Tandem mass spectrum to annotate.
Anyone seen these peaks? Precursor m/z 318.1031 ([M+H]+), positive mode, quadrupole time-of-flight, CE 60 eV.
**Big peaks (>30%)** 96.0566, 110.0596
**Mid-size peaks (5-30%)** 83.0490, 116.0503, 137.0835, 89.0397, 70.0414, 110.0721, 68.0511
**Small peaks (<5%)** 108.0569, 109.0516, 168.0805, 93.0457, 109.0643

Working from [M+H]+: M = 318.1031 - 1.0073 = 317.0958 Da.
Entry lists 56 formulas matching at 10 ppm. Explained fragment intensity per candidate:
C9H10F3N9O -0.7 ppm, 100%
C11H13F6N3O -1.4 ppm, 100%
C19H12FN3O -1.9 ppm, 100%
C12H9F2N9 +2.9 ppm, 100%
C14H15N5O2S +3.7 ppm, 100%
C14H15N5O2S or C12H9F2N9? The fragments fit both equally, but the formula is C14H15N5O2S (+3.7 ppm, RDBE 10).
Explaining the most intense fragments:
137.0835 C6H9N4+, loss of C8H7NO2S
116.0503 C8H6N+, loss of C6H10N4O2S
110.0721 C5H8N3+, loss of C9H8N2O2S
96.0566 C4H6N3+, loss of C10H10N2O2S
89.0397 C7H5+, loss of C7H11N5O2S
70.0414 C2H4N3+, loss of C12H12N2O2S
68.0511 C4H6N+, loss of C10H10N4O2S
Assign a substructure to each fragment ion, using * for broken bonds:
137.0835 *N1CCC(c2nnc[nH]2)C1
116.0503 *c1cccc(C)c1C#N
89.0397 *c1cccc(C)c1*
70.0414 *c1nnc[nH]1
Conclusion: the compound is Cc1cccc(S(=O)(=O)N2CCC(c3nnc[nH]3)C2)c1C#N, formula C14H15N5O2S.
